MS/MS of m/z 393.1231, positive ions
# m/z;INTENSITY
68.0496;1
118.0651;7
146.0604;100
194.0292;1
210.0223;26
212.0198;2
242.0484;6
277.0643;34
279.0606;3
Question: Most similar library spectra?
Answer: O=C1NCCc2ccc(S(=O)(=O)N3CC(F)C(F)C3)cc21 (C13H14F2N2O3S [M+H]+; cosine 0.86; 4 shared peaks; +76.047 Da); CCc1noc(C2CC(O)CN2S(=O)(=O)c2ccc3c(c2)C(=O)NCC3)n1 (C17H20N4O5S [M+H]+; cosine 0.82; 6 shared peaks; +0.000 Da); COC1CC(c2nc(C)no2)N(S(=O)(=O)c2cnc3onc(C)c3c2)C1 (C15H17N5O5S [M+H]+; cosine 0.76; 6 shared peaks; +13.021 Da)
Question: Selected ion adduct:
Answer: [M+H]+
Question: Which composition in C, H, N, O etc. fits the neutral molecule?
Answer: C17H20N4O5S
Question: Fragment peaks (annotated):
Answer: 277.0643 C13H13N2O3S+, 242.0484 C10H12NO4S+, 210.0223 C9H8NO3S+, 146.0604 C9H8NO+, 118.0651 C8H8N+
Question: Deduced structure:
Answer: COC1CC(c2nc(C)no2)N(S(=O)(=O)c2ccc3c(c2)C(=O)NCC3)C1
Question: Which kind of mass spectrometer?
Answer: Bruker timsTOF Pro 2
Question: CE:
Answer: 40 eV
Question: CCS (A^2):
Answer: 182.5
